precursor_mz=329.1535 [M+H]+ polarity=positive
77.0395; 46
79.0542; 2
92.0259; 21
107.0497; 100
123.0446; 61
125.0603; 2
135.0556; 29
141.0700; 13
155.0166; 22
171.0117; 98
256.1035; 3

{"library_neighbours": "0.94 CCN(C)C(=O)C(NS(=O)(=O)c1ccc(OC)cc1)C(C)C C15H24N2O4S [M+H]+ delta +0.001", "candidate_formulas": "C15H24N2O4S (+1.7 ppm), C9H25N6O3PS (+4.8 ppm), C21H19F3 (+7.1 ppm), C17H22F2O4 (-7.3 ppm), C11H20N8O2S (+9.8 ppm); 49 CHNOPSFCl formulas within 10 ppm", "formula": "C15H24N2O4S", "fragments": "171.0117 C7H7O3S+, 107.0497 C7H7O+, 77.0395 C6H5+", "smiles": "COc1ccc(S(=O)(=O)NC(CC(C)C)C(=O)N(C)C)cc1", "instrument": "Bruker timsTOF Pro 2", "collision_energy": "40 eV", "ccs": "174.4"}
